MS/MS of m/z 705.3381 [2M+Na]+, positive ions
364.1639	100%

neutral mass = 341.1739
formula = C19H23N3O3
precursor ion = C38H46N6NaO6+
fragments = 364.1639 C19H23N3NaO3+
instrument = Bruker timsTOF Pro 2
collision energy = 20/40/60 eV combined
ccs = 265.6
